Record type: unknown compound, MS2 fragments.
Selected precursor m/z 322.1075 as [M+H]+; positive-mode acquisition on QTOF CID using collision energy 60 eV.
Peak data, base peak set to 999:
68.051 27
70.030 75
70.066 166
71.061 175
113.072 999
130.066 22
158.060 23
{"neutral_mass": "321.0993", "precursor_ion": "C14H17ClN5O2+", "fragments": "113.072 C5H9N2O+; 71.061 C3H7N2+; 70.066 C4H8N+", "formula": "C14H16ClN5O2", "rdbe": "9", "groups": "methoxy, urea, benzene ring, aryl chloride", "smiles": "COc1ccc(-c2cn(CCN3CCNC3=O)nn2)c(Cl)c1", "name": "1-{2-[4-(2-chloro-4-methoxyphenyl)-1H-1,2,3-triazol-1-yl]ethyl}imidazolidin-2-one"}
